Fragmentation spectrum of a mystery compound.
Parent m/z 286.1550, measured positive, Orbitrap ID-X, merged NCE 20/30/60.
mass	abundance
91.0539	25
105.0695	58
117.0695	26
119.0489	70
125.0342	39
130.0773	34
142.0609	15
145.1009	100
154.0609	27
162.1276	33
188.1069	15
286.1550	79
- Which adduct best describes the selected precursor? [M+H]+
- Write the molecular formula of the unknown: C16H19N3O2
- What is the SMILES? Cc1cc(NC(=O)N2CCC(c3ccccc3C)C2)no1
